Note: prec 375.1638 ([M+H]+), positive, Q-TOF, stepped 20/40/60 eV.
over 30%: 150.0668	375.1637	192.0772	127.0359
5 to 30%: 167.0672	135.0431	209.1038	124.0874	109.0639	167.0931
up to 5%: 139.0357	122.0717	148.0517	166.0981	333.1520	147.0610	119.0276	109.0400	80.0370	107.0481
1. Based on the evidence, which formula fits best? C19H20F2N4O2
2. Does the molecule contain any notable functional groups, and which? amide; urea; benzene ring; pyridine; aryl fluoride
3. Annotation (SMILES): CC(=O)N(C)c1ccc(NC(=O)NC2(c3c(F)cccc3F)CCC2)cn1
4. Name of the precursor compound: N-[5-({[1-(2,6-difluorophenyl)cyclobutyl]carbamoyl}amino)pyridin-2-yl]-N-methylacetamide
